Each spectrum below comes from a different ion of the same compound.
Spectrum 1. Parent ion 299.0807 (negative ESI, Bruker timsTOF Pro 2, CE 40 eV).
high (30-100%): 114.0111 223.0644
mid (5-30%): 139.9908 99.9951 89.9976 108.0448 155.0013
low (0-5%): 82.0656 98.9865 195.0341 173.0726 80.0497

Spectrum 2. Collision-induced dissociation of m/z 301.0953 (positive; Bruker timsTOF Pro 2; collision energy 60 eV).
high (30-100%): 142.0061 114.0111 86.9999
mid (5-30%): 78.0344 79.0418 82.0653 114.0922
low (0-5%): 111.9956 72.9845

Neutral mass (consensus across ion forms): 300.0880 from 299.0807 as [M-H]-, 300.0880 from 301.0953 as [M+H]+
Q: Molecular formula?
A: C13H17ClN2O4
Q: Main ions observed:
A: from the [M+H]+ precursor, 142.0061 C6H5ClNO+, 114.0111 C5H5ClN+, 82.0653 C5H8N+, 79.0418 C5H5N+, 78.0344 C5H4N+
Q: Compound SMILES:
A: COCC1(C(=O)O)CCCN1C(=O)c1cc(Cl)cn1C
